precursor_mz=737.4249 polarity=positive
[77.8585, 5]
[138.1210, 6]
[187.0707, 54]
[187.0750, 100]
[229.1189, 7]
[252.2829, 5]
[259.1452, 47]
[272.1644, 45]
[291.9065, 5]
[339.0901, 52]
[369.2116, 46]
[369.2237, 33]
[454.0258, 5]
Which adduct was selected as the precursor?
[2M+H]+
Elemental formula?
C22H28N2O3
Putative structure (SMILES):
Cc1noc(C)c1CN(C)C(=O)C1CC12CCOc1ccc(C(C)C)cc12
MS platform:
Bruker timsTOF Pro 2
Collision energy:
40 eV
CCS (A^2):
264.1
